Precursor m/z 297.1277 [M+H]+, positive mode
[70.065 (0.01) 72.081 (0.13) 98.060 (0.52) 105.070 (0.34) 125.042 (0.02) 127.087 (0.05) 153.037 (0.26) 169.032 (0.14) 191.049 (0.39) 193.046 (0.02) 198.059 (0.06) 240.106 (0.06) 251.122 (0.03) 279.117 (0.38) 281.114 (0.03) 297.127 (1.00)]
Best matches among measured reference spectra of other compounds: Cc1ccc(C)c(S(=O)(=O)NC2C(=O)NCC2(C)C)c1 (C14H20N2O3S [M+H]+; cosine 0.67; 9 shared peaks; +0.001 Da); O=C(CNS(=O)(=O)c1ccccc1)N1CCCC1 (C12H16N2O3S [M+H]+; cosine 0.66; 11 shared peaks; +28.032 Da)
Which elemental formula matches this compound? C14H20N2O3S
Determine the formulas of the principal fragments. 279.117 C14H19N2O2S+, 198.059 C9H12NO2S+, 169.032 C8H9O2S+, 153.037 C8H9OS+, 127.087 C6H11N2O+, 105.070 C8H9+, 98.060 C5H8NO+, 72.081 C4H10N+
Losses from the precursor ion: H2O (water) to 279.117
Groups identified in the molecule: amide; sulfonamide; benzene ring; pyrrolidine
Name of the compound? 2,5-dimethyl-N-[2-oxo-2-(pyrrolidin-1-yl)ethyl]benzene-1-sulfonamide
Which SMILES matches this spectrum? Cc1ccc(C)c(S(=O)(=O)NCC(=O)N2CCCC2)c1
Instrument: Bruker timsTOF Pro 2
Energy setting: 20 eV
Collision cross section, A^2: 169.2
